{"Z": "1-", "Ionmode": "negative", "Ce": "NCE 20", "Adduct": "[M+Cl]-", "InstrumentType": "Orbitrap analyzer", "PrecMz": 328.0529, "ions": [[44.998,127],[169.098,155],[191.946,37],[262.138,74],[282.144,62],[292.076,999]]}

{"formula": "C13H15N3O3S", "smiles": "COc1cccc2c1CCC2NS(=O)(=O)c1cn[nH]c1"}
